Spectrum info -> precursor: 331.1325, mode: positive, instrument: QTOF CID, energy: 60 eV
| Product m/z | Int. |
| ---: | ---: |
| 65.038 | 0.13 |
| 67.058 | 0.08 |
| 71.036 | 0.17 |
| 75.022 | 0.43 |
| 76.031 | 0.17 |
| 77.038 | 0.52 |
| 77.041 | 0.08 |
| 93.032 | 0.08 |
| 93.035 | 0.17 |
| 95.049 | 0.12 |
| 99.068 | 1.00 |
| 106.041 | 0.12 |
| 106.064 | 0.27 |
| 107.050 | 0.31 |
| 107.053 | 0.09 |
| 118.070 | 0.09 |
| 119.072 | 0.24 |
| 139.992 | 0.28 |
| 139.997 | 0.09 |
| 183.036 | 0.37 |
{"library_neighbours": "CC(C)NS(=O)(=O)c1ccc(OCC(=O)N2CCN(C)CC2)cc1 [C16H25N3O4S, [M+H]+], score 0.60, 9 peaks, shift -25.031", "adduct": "[M+H]+", "candidate_formulas": "C14H22N2O5S (+0.9 ppm), C10H15F5N6O (+7.5 ppm), C14H19FN2O6 (+7.6 ppm); 64 CHNOPSFCl formulas within 10 ppm", "formula": "C14H22N2O5S", "fragments": "183.036 C8H9NO2S+, 107.050 C7H7O+, 99.068 C5H9NO+, 77.038 C6H5+, 75.022 C6H3+", "diagnostic_ions": "77.038 = phenyl", "smiles": "CC(C)NS(=O)(=O)c1ccc(OCC(=O)NCCCO)cc1"}
